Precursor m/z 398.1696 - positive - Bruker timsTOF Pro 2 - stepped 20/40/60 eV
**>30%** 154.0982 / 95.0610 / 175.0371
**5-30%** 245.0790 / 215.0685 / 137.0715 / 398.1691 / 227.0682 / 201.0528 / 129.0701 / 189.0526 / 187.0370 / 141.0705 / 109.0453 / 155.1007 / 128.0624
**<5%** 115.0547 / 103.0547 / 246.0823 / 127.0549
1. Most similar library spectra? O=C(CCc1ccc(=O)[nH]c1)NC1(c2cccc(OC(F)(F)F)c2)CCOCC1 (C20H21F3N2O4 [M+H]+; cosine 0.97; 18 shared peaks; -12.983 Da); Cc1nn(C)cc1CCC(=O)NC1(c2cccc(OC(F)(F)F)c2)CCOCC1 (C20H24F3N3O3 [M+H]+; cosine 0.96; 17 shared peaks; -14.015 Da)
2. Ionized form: [M+H]+
3. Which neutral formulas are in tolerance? C19H22F3N3O3 (+2.5 ppm), C18H30ClF2NO2S (-7.7 ppm), C15H25F2N3O7 (-9.4 ppm), C17H24FN5O3S (+9.9 ppm); 110 CHNOPSFCl formulas within 10 ppm
4. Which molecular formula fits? C19H22F3N3O3
5. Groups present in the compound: amide, benzene ring, pyrazole, trifluoromethyl
6. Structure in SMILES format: Cn1cc(CCC(=O)NC2(c3cccc(OC(F)(F)F)c3)CCOCC2)cn1
